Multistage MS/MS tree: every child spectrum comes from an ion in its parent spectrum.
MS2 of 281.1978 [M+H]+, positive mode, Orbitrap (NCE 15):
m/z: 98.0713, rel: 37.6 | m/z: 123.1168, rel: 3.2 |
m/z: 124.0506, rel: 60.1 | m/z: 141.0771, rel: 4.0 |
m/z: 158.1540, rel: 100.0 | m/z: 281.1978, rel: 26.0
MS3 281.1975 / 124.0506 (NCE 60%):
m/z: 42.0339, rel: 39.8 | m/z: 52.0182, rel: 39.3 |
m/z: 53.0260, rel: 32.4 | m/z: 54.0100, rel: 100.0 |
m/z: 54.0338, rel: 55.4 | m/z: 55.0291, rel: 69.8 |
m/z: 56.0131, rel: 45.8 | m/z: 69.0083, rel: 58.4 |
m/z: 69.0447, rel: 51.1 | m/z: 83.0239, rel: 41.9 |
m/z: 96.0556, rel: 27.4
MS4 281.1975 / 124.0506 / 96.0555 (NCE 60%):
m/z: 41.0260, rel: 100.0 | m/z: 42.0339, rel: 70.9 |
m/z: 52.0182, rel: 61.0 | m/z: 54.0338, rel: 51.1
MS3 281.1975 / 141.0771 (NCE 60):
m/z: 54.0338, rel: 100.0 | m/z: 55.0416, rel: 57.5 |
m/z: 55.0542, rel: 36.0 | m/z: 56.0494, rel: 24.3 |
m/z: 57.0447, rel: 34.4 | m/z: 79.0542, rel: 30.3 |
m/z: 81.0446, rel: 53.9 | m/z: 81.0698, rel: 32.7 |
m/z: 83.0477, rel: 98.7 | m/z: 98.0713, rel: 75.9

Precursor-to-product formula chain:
C14H25N4O2+, minus C9H19NO gives C5H6N3O+, minus CO gives C4H6N3+
C14H25N4O2+, minus C9H16O gives C5H9N4O+
formula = C14H24N4O2
smiles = Cn1nccc1NC(=O)NC(C)(CO)C1CCCCC1
